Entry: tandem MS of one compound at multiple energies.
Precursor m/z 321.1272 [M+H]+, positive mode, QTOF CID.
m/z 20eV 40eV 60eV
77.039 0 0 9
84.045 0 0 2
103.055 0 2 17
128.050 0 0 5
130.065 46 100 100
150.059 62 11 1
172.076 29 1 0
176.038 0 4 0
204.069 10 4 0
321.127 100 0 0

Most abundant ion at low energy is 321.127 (C16H21N2O3S+); at high energy it is 130.065 (C9H8N+).
Fragments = 172.076 C11H10NO+; 150.059 C5H12NO2S+; 130.065 C9H8N+
Formula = C16H20N2O3S
Smiles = CS(=O)(=O)C1CCN(C(=O)CCn2ccc3ccccc32)C1
